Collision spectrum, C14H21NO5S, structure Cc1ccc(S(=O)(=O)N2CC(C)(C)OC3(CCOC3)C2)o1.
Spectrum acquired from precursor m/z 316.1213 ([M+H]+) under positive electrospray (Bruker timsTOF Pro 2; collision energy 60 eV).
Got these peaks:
- 69.034 0.05 (C4H5O+)
- 81.034 0.03 (C5H5O+)
- 82.066 0.05 (C5H8N+)
- 83.050 0.05 (C5H7O+)
- 84.081 1.00 (C5H10N+)
- 95.050 0.03 (C6H7O+)
- 97.029 0.20 (C5H5O2+)
- 101.006 0.03 (C4H5OS+)
CCS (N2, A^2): 170.4
